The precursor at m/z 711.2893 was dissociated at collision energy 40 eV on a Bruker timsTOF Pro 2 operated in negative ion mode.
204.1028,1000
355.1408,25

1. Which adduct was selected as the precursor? [2M-H]-
2. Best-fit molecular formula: C18H20N4O4
3. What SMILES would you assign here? c1cccc(C(=O)O)c1C1CCN(C(=O)Nc2cc(OC)ncn2)CC1
